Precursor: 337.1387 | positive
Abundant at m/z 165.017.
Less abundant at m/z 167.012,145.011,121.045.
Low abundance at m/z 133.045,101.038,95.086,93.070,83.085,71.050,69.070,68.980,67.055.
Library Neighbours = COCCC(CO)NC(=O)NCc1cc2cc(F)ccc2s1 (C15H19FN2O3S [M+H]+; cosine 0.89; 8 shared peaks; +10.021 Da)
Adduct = [M+H]+
Neutral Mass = 336.1308
Formula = C17H21FN2O2S
Fragments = 165.017 C9H6FS+; 145.011 C9H5S+; 95.086 C7H11+
Rdbe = 8
Groups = urea, benzene ring, thiophene, aryl fluoride
Smiles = CC(NC(=O)NCc1cc2cc(F)ccc2s1)C1CCOCC1
Instrument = Bruker timsTOF Pro 2
Collision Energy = 60 eV
Ccs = 176.2
